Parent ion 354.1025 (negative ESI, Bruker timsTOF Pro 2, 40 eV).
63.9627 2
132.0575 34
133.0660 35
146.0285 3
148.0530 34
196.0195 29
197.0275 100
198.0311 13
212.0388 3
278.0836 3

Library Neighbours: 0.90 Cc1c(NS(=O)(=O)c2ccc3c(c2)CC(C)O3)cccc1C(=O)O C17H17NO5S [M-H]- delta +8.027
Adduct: [M-H]-
Candidate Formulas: C11H16F3N5O5 (-1.6 ppm), C16H21NO6S (+2.3 ppm), C16H19ClF5N (-8.0 ppm); 85 CHNOPSFCl formulas within 10 ppm
Formula: C16H21NO6S
Rdbe: 7
Smiles: COCC1(C(=O)O)CCCN1S(=O)(=O)c1ccc2c(c1)CCCO2
